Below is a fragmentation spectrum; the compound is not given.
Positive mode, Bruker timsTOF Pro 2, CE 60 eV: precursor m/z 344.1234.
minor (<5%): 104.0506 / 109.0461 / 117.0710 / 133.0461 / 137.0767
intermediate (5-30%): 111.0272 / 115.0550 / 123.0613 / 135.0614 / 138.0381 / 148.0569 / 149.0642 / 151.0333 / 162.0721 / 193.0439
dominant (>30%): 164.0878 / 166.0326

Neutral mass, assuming [M+H]+: 344.1234 - 1.0073 = 343.1161 Da.
Note: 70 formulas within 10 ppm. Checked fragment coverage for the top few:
C12H17F4N3O4 +1.8 ppm, 100%
C18H18FN3OS +1.9 ppm, 100%
C13H13F4N7 -2.1 ppm, 100%
C10H14FN9O4 +2.5 ppm, 100%
Tie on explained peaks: C18H18FN3OS vs C13H13F4N7. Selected C18H18FN3OS at +1.9 ppm, RDBE 11.
Top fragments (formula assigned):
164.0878 C10H11FN+, loss of C8H8N2OS
162.0721 C10H9FN+, loss of C8H10N2OS
149.0642 C9H8FN+, loss of C9H11N2OS
135.0614 C9H8F+, loss of C9H11N3OS
123.0613 C8H8F+, loss of C10H11N3OS
Likely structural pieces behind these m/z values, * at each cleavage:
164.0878 *CN1CCc2ccc(F)cc2C1
162.0721 *CN1CCc2ccc(F)cc2C1
149.0642 *N1CCc2ccc(F)cc2C1
135.0614 *CCc1ccc(F)cc1C*
Solution: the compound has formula C18H18FN3OS and SMILES Cc1sc2nc(CN3CCc4ccc(F)cc4C3)[nH]c(=O)c2c1C.
